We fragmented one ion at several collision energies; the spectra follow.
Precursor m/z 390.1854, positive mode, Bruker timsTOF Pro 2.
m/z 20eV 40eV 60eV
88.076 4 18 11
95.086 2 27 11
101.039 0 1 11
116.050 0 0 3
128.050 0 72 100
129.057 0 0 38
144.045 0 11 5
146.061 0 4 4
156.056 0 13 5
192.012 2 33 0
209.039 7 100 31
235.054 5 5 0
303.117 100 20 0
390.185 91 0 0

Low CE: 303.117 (C16H19N2O2S+) most intense. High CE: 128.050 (C9H6N+) most intense.
In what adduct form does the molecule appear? [M+H]+. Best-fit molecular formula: C20H27N3O3S. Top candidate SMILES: CC(NS(=O)(=O)c1cccc2cnccc12)C1(N2CCOCC2)CCCC1.
